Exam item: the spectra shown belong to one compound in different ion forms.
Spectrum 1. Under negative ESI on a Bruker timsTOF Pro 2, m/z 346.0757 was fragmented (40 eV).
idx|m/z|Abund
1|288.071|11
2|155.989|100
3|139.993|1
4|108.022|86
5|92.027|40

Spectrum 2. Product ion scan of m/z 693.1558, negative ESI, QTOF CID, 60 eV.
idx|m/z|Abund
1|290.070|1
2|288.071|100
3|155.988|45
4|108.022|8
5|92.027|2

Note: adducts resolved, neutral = 347.0830 from 346.0757 as [M-H]-, 347.0815 from 693.1558 as [2M-H]-.
formula	C17H17NO5S
fragments	from the [2M-H]- precursor, 288.071 C15H14NO3S-; 155.988 C6H4O3S-
smiles	Cc1cccc2c1CCN2S(=O)(=O)c1ccc(OCC(=O)O)cc1
